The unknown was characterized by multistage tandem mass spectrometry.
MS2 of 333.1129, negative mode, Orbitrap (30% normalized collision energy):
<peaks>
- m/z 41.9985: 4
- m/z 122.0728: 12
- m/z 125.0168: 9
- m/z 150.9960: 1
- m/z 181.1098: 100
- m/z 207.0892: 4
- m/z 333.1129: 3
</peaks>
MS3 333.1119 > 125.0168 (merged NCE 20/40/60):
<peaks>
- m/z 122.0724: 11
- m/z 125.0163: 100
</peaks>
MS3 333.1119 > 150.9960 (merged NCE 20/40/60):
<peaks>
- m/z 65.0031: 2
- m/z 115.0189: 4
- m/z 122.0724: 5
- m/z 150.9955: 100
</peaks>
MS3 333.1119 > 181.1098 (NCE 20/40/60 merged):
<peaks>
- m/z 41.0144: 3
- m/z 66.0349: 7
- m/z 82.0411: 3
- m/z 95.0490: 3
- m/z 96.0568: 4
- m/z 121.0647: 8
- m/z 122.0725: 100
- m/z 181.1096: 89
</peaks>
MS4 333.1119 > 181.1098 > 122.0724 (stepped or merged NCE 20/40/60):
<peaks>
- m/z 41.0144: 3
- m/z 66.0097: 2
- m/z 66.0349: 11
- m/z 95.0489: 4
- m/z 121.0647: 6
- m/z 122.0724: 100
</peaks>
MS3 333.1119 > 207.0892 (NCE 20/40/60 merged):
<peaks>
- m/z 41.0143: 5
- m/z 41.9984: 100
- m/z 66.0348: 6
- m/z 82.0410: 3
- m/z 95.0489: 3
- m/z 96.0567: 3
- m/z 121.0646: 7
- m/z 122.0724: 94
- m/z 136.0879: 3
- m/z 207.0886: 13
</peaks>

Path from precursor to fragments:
C16H18ClN4O2- -(C9H12N4O2)-> C7H6Cl-
C16H18ClN4O2- -(C8H14N4O)-> C8H4ClO-
C16H18ClN4O2- -(C8H5ClO)-> C8H13N4O- -(C2H5NO)-> C6H8N3-
C16H18ClN4O2- -(C7H7Cl)-> C9H11N4O2-
ADDUCT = [M-H]-
FORMULA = C16H19ClN4O2
SMILES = Cc1nc(C2CCC(CNC(=O)Cc3ccccc3Cl)O2)n[nH]1
